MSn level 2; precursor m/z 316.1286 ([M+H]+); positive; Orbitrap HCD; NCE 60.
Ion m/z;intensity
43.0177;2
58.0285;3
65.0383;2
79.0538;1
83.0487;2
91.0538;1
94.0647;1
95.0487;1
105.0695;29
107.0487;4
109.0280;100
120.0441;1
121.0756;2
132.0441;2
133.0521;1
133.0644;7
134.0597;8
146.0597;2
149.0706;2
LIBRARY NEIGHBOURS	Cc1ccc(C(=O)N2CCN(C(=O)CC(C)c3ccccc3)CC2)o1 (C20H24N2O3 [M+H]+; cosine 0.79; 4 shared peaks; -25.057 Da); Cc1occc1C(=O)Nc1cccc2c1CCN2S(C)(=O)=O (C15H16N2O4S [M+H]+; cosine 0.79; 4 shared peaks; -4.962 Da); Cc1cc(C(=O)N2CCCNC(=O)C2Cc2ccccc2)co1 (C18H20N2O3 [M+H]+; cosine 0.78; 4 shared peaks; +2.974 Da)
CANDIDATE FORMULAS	C16H17N3O4 (-1.8 ppm), C9H14FN9O3 (+3.0 ppm), C15H20F2NO2P (+4.3 ppm), C9H22FN5O2S2 (+4.5 ppm); 21 CHNOPSFCl formulas within 5 ppm
FORMULA	C16H17N3O4
SMILES	CC(=NNC(=O)c1ccoc1C)c1ccccc1OCC(N)=O
